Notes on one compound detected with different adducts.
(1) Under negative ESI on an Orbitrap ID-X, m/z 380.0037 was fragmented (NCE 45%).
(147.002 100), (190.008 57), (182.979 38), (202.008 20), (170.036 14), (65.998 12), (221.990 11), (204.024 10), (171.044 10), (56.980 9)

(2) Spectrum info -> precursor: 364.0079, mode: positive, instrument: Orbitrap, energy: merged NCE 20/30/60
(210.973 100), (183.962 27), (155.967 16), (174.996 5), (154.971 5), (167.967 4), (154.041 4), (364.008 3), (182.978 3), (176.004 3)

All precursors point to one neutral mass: 381.0110 from 380.0037 as [M-H]-; 381.0112 from 364.0079 as [M+H-H2O]+.
formula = C16H13Cl2N3O2S
fragments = from the [M+H-H2O]+ precursor, 210.973 C8H4ClN2OS+, 182.978 C7H4ClN2S+, 174.996 C8H3N2OS+, 167.967 C7H3ClNS+, 154.041 C8H9ClN+
smiles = c1n[nH]c(-c2ccc(Cl)s2)c1C(=O)NCC(O)c1cccc(Cl)c1
